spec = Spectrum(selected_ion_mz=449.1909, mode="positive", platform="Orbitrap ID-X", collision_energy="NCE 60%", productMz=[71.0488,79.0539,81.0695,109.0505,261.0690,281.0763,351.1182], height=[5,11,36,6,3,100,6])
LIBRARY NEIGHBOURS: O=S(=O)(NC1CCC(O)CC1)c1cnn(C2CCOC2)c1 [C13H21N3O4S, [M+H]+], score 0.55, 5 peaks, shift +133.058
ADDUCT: [M+H]+
NEUTRAL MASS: 448.1835
FORMULA: C21H23F3N6O2
FRAGMENTS: 351.1182 C15H14F3N6O+, 81.0695 C6H9+, 79.0539 C6H7+
RDBE: 12
SMILES: c1(NC2CCC(O)CC2)ncc2nc(Nc3c(F)cc(F)cc3F)n(C3CCOC3)c2n1
NAME: Tanzisertib
